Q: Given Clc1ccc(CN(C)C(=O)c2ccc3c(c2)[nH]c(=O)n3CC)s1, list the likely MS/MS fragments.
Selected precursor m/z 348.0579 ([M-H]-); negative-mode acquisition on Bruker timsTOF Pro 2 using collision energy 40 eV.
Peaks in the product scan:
pico 132.033 intens. 22 / pico 160.064 intens. 100 / pico 188.047 intens. 49 / pico 198.067 intens. 14 / pico 216.078 intens. 97 / pico 218.094 intens. 40 / pico 320.027 intens. 44 / pico 348.059 intens. 27
CCS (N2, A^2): 187.8
